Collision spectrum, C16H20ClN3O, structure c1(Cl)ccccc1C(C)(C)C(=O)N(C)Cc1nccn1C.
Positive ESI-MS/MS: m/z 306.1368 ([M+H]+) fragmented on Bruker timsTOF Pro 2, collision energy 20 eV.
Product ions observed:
# +++ [above 30% of base peak]
95.061, 153.047, 306.137
# ++ [5-30%]
125.016
# + [below 5%]
126.103
Ion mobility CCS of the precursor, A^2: 166.0
